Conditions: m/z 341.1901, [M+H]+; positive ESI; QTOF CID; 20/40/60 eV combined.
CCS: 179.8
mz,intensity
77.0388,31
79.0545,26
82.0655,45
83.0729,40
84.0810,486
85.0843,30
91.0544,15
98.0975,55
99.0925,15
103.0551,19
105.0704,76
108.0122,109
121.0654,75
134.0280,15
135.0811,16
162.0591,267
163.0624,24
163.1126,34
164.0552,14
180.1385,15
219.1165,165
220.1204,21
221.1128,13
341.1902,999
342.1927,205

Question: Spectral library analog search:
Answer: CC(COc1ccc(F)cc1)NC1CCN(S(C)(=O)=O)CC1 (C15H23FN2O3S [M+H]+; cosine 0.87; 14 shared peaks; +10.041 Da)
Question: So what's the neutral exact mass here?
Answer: 340.1821
Question: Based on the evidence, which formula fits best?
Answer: C17H28N2O3S
Question: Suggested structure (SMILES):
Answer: Cc1cccc(C)c1OCC(C)NC1CCN(S(C)(=O)=O)CC1
Question: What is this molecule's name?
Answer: N-[1-(2,6-dimethylphenoxy)propan-2-yl]-1-methanesulfonylpiperidin-4-amine
